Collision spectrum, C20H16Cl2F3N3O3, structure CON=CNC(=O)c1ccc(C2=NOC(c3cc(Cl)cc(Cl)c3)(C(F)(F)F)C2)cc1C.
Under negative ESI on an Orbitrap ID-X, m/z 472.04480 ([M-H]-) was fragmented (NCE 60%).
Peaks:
41.99840   145
68.99568   162
149.98789   156
184.05153   121
200.04646   1000
211.96735   439
327.00870   400
343.00339   300
